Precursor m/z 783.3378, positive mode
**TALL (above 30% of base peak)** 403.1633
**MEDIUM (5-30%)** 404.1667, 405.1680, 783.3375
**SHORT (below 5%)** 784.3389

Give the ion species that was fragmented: [2M+Na]+. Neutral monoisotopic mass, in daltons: 380.1736. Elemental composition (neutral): C22H24N2O4. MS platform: Bruker timsTOF Pro 2. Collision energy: 20 eV. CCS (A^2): 281.7.
